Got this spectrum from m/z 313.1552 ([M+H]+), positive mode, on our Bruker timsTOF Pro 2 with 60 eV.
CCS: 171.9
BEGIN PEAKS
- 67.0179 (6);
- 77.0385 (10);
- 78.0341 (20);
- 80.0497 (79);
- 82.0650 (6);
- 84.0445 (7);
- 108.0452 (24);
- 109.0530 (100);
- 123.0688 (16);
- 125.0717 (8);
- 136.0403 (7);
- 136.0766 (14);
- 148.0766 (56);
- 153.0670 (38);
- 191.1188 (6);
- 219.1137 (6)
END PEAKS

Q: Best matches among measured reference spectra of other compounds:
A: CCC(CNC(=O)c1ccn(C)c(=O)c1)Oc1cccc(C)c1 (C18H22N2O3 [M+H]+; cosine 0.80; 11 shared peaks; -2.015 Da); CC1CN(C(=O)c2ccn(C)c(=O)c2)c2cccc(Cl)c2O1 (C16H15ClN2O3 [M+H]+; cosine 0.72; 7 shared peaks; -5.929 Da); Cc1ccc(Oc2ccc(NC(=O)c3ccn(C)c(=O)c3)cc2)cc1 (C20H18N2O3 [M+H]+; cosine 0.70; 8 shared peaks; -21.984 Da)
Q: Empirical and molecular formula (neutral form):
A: C18H20N2O3
Q: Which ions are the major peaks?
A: 153.0670 C7H9N2O2+; 148.0766 C9H10NO+; 136.0766 C8H10NO+; 109.0530 C6H7NO+; 108.0452 C6H6NO+; 80.0497 C5H6N+; 78.0341 C5H4N+; 77.0385 C6H5+
Q: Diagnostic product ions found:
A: 77.0385 = phenyl
Q: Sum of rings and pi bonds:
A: 10
Q: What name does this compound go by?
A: 1-methyl-2-oxo-N-(2-phenoxycyclopentyl)-1,2-dihydropyridine-4-carboxamide
Q: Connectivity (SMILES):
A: Cn1ccc(C(=O)NC2CCCC2Oc2ccccc2)cc1=O
